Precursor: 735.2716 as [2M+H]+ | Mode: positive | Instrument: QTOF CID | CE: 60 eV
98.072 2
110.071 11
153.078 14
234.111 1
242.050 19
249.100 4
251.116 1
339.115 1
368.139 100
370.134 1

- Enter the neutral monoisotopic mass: 367.1314
- What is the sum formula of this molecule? C15H21N5O4S
- Which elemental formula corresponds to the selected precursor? C30H43N10O8S2+
- Fragment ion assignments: 153.078 C6H9N4O+, 110.071 C5H8N3+
- Predicted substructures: amide; sulfonamide; pyrrolidine; furan
- Write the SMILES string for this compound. CCn1cnnc1CNC(=O)c1cc(S(=O)(=O)N2CCCC2)c(C)o1
